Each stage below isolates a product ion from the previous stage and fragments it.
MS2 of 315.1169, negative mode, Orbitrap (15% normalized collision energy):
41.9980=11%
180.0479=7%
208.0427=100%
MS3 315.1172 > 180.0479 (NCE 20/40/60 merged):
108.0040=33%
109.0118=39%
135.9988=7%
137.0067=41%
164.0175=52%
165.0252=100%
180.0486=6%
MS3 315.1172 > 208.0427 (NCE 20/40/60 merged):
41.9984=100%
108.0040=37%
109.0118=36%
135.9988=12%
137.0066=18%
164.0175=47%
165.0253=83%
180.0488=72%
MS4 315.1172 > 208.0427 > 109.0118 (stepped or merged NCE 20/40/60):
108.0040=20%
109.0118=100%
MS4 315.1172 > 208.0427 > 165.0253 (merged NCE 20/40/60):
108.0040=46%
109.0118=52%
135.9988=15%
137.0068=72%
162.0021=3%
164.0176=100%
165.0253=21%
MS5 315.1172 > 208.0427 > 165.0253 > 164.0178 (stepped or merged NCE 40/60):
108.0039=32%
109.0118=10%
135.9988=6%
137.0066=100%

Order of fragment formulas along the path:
C17H19N2O2S- -(C8H9NO)-> C9H10NOS-
C17H19N2O2S- -(C7H9N)-> C10H10NO2S- -(C4H5NO2)-> C6H5S-
C17H19N2O2S- -(C7H9N)-> C10H10NO2S- -(C2H3O)-> C8H7NOS- -(H)-> C8H6NOS-
1. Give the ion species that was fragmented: [M-H]-
2. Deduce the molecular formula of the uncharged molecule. C17H20N2O2S
3. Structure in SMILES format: CSc1ccc(C(O)CNC(=O)Nc2ccccc2C)cc1
